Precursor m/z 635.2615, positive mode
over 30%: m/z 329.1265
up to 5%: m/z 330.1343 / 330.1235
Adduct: [2M+Na]+
Formula: C19H18N2O2
Fragments: 329.1265 C19H18N2NaO2+
Instrument: Bruker timsTOF Pro 2
Collision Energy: 20 eV
Ccs: 238.2
